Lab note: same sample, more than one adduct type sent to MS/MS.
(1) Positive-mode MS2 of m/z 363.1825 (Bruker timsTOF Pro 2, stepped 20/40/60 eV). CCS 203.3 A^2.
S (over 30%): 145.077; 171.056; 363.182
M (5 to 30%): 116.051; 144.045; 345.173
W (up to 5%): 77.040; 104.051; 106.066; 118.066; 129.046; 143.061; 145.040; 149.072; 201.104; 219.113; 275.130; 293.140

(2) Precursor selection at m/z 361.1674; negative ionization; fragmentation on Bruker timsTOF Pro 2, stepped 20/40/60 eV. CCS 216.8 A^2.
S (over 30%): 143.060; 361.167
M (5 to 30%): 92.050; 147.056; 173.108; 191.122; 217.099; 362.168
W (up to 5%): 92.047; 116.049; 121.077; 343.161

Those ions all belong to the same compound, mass 362.1752 from 363.1825 as [M+H]+, 362.1747 from 361.1674 as [M-H]-.
1. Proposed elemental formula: C21H22N4O2
2. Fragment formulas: from the [M-H]- precursor, 217.099 C12H13N2O2-, 173.108 C11H13N2-, 147.056 C8H7N2O-, 143.060 C9H7N2-
3. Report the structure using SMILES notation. CCCC(=O)Nc1cccc(NC(=O)c2cnn(-c3ccccc3)c2)c1C
